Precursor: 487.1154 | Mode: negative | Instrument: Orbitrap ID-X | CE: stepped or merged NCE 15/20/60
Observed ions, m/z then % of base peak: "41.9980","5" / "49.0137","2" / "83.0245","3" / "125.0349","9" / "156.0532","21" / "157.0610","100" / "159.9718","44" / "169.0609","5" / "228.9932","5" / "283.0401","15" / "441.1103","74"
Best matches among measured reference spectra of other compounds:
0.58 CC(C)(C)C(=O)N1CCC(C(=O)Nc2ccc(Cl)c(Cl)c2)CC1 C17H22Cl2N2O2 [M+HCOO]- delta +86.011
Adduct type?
[M+HCOO]-
Formulas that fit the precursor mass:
C19H24Cl2N4O4 (-0.6 ppm), C11H24F2N4O10S (-2.1 ppm), C18H26F3O5PS (-4.2 ppm); 159 CHNOPSFCl formulas within 5 ppm
Give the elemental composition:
C19H24Cl2N4O4
Assign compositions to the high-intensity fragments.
441.1103 C19H23Cl2N4O4-, 228.9932 C9H7Cl2N2O-, 41.9980 CNO-
List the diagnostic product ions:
41.9980 = cyanate
SMILES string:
COCCN1C(=O)CN(C2CCN(CC(=O)Nc3ccc(Cl)c(Cl)c3)CC2)C1=O
